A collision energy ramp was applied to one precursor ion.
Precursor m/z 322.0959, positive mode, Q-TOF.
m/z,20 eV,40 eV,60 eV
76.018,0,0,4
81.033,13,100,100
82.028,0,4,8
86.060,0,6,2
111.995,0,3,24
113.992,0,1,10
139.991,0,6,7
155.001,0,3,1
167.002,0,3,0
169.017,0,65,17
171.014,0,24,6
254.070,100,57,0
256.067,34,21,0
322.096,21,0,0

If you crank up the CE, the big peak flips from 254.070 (C11H13ClN3O2+) to 81.033 (C5H5O+).
- How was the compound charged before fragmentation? [M+H]+
- Which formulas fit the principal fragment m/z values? 254.070 C11H13ClN3O2+; 169.017 C7H6ClN2O+; 111.995 C5H3ClN+; 81.033 C5H5O+
- Formula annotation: C15H16ClN3O3
- Inferred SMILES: O=C(c1cnc(NCc2ccco2)c(Cl)c1)N1CCOCC1
